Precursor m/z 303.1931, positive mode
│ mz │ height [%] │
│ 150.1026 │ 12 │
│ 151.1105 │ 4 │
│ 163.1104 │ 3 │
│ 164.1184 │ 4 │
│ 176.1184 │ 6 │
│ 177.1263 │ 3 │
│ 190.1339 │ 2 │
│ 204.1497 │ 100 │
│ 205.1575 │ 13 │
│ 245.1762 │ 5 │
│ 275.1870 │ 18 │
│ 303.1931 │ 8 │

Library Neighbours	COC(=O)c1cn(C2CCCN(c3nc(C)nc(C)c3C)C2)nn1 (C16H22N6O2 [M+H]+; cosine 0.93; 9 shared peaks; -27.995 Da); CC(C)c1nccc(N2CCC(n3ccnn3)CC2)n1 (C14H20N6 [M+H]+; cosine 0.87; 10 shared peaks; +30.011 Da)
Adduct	[M+H]+
Formula	C15H22N6O
Fragments	204.1497 C12H18N3+, 176.1184 C10H14N3+, 164.1184 C9H14N3+, 151.1105 C8H13N3+, 150.1026 C8H12N3+
Smiles	CC(C)c1nccc(N2CCCC(n3cc(CO)nn3)C2)n1
Instrument	Orbitrap ID-X
Collision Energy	NCE 30%
